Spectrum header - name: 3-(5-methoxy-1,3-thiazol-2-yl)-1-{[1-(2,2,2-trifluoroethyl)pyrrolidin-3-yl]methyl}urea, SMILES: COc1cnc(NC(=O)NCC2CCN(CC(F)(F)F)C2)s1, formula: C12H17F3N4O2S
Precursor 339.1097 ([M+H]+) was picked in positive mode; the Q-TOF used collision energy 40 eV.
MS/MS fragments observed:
mz,intensity,formula
89.006,6,
113.989,8,C3H2N2OS+
116.004,7,
131.028,15,C4H7N2OS+
141.984,25,C4H2N2O2S+
157.007,100,C5H5N2O2S+
159.004,6,
164.068,16,C7H9F3N+
166.084,58,C7H11F3N+
183.111,25,C7H14F3N2+
209.091,10,C8H12F3N2O+
